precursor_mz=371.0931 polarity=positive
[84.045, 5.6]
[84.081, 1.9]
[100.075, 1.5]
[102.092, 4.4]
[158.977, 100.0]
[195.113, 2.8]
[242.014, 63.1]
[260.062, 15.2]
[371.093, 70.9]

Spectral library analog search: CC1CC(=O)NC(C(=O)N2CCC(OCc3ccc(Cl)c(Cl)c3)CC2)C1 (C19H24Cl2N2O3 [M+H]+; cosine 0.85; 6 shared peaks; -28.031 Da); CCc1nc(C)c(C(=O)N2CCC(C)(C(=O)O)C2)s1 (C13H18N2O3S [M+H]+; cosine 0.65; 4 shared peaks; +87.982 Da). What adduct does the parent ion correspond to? [M+H]+. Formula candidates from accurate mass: C11H23ClF3N2O2PS (-0.1 ppm), C9H20F2N2O9S (+0.2 ppm), C17H20Cl2N2O3 (+2.0 ppm), C18H12F2N4O3 (-5.2 ppm); 155 CHNOPSFCl formulas within 10 ppm. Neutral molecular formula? C17H20Cl2N2O3. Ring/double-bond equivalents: 8. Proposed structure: O=C1CCC(C(=O)N2CCC(OCc3ccc(Cl)c(Cl)c3)CC2)N1. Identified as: 5-{4-[(3,4-dichlorophenyl)methoxy]piperidine-1-carbonyl}pyrrolidin-2-one. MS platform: Bruker timsTOF Pro 2. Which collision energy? 20 eV. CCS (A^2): 185.9.
